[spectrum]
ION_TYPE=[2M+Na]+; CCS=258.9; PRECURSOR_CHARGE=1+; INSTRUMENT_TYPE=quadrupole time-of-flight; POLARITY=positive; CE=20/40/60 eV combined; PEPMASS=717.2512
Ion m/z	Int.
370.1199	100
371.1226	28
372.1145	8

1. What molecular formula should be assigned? C17H21N3O3S
